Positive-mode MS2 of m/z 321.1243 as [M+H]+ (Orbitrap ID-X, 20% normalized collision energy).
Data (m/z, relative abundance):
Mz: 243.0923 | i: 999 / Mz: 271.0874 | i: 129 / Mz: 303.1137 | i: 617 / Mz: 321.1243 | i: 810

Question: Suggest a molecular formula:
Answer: C16H17FN2O4
Question: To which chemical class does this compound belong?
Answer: Benzene and substituted derivatives / Halobenzenes
Question: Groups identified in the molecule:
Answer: ester, alcohol, methoxy, benzene ring, pyrazole, aryl fluoride
Question: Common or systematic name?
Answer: methyl 4-(3-fluorophenyl)-3,6-dihydroxy-6-methyl-4,5,6,7-tetrahydro-1H-indazole-5-carboxylate
Question: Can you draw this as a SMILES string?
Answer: COC(=O)C1C(c2cccc(F)c2)c2c([nH][nH]c2=O)CC1(C)O
